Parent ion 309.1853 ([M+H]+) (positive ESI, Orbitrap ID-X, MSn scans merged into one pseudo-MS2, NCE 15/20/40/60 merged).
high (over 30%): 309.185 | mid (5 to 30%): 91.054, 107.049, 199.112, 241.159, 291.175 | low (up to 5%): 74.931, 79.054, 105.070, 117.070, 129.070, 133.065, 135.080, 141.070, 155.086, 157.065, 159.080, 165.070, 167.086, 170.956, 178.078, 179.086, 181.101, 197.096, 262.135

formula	C21H24O2
smiles	C#CC1(O)CCC2C3CCC4=CC(=O)CCC4=C3C=CC21CC
name	Gestrinone
